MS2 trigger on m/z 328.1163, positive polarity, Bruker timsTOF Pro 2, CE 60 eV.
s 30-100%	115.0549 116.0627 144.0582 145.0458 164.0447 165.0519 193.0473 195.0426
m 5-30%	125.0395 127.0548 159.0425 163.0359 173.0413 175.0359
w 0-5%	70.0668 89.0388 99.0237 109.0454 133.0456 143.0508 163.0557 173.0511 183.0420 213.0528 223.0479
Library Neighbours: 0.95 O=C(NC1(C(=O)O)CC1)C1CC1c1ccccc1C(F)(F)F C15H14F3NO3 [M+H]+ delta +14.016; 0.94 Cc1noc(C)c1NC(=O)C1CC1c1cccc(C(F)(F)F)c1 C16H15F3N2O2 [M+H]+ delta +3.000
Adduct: [M+H]+
Formula: C16H16F3NO3
Fragments: 195.0426 C11H6F3+; 175.0359 C11H5F2+; 163.0359 C10H5F2+; 159.0425 C8H6F3+; 127.0548 C10H7+
Name: 1-{2-[2-(trifluoromethyl)phenyl]cyclopropaneamido}cyclobutane-1-carboxylic acid
Smiles: O=C(NC1(C(=O)O)CCC1)C1CC1c1ccccc1C(F)(F)F
